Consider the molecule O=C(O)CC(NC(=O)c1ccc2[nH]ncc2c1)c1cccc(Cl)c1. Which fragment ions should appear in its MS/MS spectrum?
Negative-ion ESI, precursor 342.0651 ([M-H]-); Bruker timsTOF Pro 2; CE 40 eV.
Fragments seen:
116.0380 [0.04] [C7H4N2-]
117.0462 [0.74] [C7H5N2-]
160.0521 [1.00] [C8H6N3O-]
282.0443 [0.20] [C15H9ClN3O-]
Collision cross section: 187.2
